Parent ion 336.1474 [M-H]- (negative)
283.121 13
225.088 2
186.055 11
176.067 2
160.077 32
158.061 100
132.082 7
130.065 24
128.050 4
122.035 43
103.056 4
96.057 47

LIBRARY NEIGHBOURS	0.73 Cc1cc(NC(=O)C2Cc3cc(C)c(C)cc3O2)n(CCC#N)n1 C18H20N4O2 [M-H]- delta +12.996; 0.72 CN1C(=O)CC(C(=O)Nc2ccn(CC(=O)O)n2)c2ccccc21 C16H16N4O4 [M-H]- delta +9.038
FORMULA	C18H19N5O2
FRAGMENTS	283.121 C15H15N4O2-, 186.055 C11H8NO2-, 160.077 C10H10NO-, 158.061 C10H8NO-, 132.082 C9H10N-, 130.065 C9H8N-, 122.035 C5H4N3O-, 96.057 C4H6N3-
SMILES	Cc1cc(NC(=O)C2CC(=O)N(C)c3ccccc32)nn1CCC#N
INSTRUMENT	Bruker timsTOF Pro 2
COLLISION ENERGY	40 eV
CCS	190.8
